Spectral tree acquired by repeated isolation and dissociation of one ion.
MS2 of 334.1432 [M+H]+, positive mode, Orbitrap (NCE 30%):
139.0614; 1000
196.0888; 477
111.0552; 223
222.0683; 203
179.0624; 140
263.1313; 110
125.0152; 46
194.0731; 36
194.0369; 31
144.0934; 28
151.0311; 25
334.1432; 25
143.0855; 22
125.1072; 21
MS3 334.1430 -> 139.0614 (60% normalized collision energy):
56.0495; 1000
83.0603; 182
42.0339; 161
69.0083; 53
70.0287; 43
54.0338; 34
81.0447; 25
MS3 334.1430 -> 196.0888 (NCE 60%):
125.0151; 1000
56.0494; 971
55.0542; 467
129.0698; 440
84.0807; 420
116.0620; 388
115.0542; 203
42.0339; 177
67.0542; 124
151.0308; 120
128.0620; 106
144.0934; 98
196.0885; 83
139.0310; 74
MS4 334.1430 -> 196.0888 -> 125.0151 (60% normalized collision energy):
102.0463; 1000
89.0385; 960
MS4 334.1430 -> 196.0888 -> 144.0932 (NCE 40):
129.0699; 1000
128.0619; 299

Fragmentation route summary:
C16H21ClN5O+ -(C11H14ClN)-> C5H7N4O+
C16H21ClN5O+ -(C5H6N4O)-> C11H15ClN+ -(C4H9N)-> C7H6Cl+
C16H21ClN5O+ -(C5H6N4O)-> C11H15ClN+ -(ClH3N)-> C11H12+
{"formula": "C16H20ClN5O", "smiles": "Cc1c(NC(=O)N2CCC(c3ccc(Cl)cc3)CC2)nnn1C"}
